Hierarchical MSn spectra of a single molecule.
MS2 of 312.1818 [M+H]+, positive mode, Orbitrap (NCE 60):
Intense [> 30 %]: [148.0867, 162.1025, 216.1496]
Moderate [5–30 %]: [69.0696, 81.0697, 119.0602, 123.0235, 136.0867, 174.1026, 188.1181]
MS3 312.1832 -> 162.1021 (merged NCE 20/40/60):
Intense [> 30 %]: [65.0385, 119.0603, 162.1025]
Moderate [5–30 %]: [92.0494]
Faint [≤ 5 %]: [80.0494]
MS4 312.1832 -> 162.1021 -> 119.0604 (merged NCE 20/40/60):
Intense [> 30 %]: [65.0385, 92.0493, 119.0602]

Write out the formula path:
C17H22N5O+ -(C8H10N2O)-> C9H12N3+ -(C2H5N)-> C7H7N2+
1. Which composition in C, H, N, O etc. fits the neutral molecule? C17H21N5O
2. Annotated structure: C1CCc2c1ncnc2N1CCC(Cn2cnccc2=O)CC1
